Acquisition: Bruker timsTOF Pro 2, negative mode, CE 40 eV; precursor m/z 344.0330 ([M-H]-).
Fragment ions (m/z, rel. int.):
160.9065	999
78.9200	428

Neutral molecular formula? C14H20BrNO2S. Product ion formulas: 160.9065 C4H2BrS-, 78.9200 Br-. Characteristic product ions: 78.9200 = bromide. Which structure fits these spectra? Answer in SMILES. CC(C)(CNC(=O)c1cc(Br)cs1)C1CCOCC1.
